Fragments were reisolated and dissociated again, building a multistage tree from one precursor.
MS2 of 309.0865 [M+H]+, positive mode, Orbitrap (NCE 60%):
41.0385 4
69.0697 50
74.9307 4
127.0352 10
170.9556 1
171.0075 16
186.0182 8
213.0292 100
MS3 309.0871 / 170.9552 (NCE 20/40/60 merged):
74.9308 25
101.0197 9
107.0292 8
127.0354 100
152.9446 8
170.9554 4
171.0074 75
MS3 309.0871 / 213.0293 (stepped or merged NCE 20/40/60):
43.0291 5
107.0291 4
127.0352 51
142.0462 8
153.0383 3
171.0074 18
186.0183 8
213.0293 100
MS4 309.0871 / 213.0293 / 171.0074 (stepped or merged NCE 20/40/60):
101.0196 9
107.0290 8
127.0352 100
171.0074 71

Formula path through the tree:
C15H15F2N2OS+, minus C6H8O gives C9H7F2N2S+, minus CH2N2 gives C8H5F2S+
Best-fit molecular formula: C15H14F2N2OS
Deduced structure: C1CCC(C(=O)Nc2nc(-c3ccc(F)cc3F)cs2)C1
